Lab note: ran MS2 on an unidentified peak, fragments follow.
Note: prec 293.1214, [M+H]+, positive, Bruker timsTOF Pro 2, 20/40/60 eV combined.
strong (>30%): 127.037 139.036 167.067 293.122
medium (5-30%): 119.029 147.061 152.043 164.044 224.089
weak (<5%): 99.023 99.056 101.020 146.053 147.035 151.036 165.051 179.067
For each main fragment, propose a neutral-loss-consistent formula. 167.067 C10H9F2+, 164.044 C10H6F2+, 139.036 C8H5F2+, 127.037 C7H5F2+, 119.029 C8H4F+. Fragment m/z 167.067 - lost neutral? C4H6N4O. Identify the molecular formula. C14H14F2N4O. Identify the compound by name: N-{[1-(2,4-difluorophenyl)cyclopropyl]methyl}-2-(1H-1,2,3-triazol-1-yl)acetamide. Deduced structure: O=C(Cn1ccnn1)NCC1(c2ccc(F)cc2F)CC1.
